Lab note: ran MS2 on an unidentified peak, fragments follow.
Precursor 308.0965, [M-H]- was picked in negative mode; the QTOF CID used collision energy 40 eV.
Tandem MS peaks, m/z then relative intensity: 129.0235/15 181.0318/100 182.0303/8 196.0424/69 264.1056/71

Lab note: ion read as [M-H]-, so M = 308.0965 + 1.0073 = 309.1038 Da.
Elemental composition C15H19NO4S (+1.0 ppm, RDBE 7), picked from 43 formulas within 10 ppm.
How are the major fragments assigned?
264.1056 C14H18NO2S-, loss of carbon dioxide (CO2)
196.0424 C9H10NO2S-, loss of C6H8O2
181.0318 C9H9O2S-, loss of C6H9NO2
Best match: 1-(2,3-dihydro-1H-indene-5-sulfonyl)piperidine-3-carboxylic acid (C15H19NO4S), SMILES C1C(C(=O)O)CCCN1S(=O)(=O)c1ccc2c(c1)CCC2
